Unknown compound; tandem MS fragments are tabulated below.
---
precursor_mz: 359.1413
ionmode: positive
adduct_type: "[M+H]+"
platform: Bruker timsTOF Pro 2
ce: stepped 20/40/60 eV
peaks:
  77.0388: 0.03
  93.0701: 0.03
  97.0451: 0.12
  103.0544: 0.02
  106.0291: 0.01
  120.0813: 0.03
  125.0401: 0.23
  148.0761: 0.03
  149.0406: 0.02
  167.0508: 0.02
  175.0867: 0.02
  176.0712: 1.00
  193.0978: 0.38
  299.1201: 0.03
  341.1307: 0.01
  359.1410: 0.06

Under [M+H]+, neutral M equals 359.1413 - 1.0073 = 358.1340 Da.
formula_candidates=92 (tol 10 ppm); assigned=C19H19FN2O4; error=+3.2 ppm; rdbe=11
Key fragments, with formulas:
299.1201 C17H16FN2O2+, loss of acetic acid (C2H4O2)
148.0761 C9H10NO+, loss of C10H10FNO3
120.0813 C8H10N+, loss of C11H10FNO4
97.0451 C6H6F+, loss of C13H14N2O4
77.0388 C6H5+, loss of C13H15FN2O4; phenyl
Suggested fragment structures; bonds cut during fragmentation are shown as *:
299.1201 *C(NC(=O)c1cc2c([nH]c1=O)CCCC2)c1ccc(F)cc1
148.0761 *c1cc2c([nH]c1=O)CCCC2
97.0451 *c1ccc(F)cc1
77.0388 *c1ccc(*)cc1
Assigned: 3-(4-fluorophenyl)-3-[(2-oxo-1,2,5,6,7,8-hexahydroquinolin-3-yl)formamido]propanoic acid / C19H19FN2O4 / O=C(O)CC(NC(=O)c1cc2c([nH]c1=O)CCCC2)c1ccc(F)cc1
